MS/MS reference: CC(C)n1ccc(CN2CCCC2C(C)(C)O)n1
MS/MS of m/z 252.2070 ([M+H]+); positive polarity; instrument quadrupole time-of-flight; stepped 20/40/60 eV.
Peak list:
#m/e,rel. int.,label
81.0453,100,C4H5N2+
123.0923,98,C7H11N2+
234.1968,98,C14H24N3+
252.2075,81,C14H26N3O+
112.1126,4,C7H14N+
